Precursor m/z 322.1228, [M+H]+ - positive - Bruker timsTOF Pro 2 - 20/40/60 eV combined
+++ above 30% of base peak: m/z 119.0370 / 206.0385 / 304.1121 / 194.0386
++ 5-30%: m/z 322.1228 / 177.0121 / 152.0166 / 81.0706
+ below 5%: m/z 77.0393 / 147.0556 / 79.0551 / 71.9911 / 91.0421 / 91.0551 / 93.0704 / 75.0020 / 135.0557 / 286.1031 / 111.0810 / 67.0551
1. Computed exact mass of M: 321.1147
2. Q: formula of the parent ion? C15H20N3O3S+
3. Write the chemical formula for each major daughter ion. 304.1121 C15H18N3O2S+; 206.0385 C9H8N3OS+; 194.0386 C8H8N3OS+
4. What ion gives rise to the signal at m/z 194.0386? C8H8N3OS+
5. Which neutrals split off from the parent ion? H2O (water) to 304.1121
6. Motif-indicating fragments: 77.0393 = phenyl
7. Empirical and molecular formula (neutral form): C15H19N3O3S
8. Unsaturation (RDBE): 8
9. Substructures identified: phenol, alcohol, aniline nitrogen, benzene ring
10. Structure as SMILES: O1CCC(O)(CCNc2nnc(-c3ccc(O)cc3)s2)CC1
